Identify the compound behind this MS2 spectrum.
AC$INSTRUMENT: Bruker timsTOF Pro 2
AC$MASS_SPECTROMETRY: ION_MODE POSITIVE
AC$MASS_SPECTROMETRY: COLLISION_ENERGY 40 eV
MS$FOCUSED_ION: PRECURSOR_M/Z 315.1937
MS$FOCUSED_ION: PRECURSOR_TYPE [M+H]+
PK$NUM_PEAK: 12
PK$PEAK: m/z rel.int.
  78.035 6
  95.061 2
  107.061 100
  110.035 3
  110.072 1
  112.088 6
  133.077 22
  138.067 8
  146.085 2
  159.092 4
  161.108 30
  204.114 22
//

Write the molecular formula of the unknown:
C16H22N6O
Structure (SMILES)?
CCn1cc(NC(=O)NC2CCN(c3ccccn3)CC2)cn1
Molecule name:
3-(1-ethyl-1H-pyrazol-4-yl)-1-[1-(pyridin-2-yl)piperidin-4-yl]urea
